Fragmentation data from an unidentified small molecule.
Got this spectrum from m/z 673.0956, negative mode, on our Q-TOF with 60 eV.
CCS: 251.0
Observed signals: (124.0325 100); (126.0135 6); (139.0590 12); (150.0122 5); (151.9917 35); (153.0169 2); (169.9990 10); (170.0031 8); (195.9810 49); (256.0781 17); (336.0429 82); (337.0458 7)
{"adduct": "[2M-H]-", "formula": "C16H13ClFNO4", "smiles": "COc1ccc(CC(=O)Nc2ccc(C(=O)O)c(Cl)c2)cc1F"}
